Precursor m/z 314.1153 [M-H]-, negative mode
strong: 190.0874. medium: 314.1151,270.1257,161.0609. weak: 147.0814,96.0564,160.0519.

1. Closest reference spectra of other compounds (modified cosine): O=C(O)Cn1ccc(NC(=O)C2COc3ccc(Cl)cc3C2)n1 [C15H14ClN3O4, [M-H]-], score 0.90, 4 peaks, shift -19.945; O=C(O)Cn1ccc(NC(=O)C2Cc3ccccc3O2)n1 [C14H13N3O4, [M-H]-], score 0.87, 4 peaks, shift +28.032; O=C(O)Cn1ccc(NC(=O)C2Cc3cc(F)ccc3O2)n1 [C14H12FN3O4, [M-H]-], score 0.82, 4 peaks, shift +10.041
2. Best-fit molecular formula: C16H17N3O4
3. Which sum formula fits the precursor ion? C16H16N3O4-
4. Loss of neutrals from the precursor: CO2 (carbon dioxide) to 270.1257
5. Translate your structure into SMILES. C(=O)(Nc1ccn(CC(=O)O)n1)C1COc2cc(C)c(C)cc21
6. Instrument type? Bruker timsTOF Pro 2
7. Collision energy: 20 eV
8. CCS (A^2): 182.5
